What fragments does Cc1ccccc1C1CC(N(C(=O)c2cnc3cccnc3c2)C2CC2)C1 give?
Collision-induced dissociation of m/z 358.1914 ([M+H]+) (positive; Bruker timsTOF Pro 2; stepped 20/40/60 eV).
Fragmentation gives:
- s 30-100%: 159.0558	171.0920	358.1922
- m 5-30%: 105.0704	131.0625	145.1017	200.1439
